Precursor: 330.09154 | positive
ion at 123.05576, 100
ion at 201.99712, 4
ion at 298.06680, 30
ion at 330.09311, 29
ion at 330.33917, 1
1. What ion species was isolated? [M+H]+
2. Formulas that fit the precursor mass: C14H20NO4PS (-2.4 ppm), C16H15N3O3S (+2.6 ppm), C12H14F2N5O2P (-3.2 ppm); 33 CHNOPSFCl formulas within 5 ppm
3. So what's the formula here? C16H15N3O3S
4. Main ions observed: 298.06680 C15H12N3O2S+; 201.99712 C10H4NO2S+; 123.05576 C6H7N2O+
5. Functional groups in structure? ester; amide; methoxy; benzene ring; thiophene; pyrazole
6. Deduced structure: COC(=O)c1sc2ccccc2c1NC(=O)c1c(C)cnn1C
7. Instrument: Orbitrap ID-X
8. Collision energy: 20% (normalized)
